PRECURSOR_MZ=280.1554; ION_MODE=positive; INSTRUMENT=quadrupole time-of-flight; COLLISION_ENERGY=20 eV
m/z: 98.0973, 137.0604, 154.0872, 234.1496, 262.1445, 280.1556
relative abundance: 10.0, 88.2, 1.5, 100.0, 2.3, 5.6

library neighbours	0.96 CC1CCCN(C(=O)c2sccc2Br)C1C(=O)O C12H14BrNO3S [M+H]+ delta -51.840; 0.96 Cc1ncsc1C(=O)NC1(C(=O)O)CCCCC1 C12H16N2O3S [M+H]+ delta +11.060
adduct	[M+H]+
neutral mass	279.1471
formula	C15H21NO4
fragments	234.1496 C14H20NO2+; 137.0604 C8H9O2+; 98.0973 C6H12N+
neutral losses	CH2O2 (formic acid (or H2O + CO)) to 234.1496
rdbe	6
groups	carboxylic acid, amide, furan
smiles	CCc1oc(C(=O)NC2(C(=O)O)CCCCC2)cc1C
name	1-(5-ethyl-4-methylfuran-2-amido)cyclohexane-1-carboxylic acid
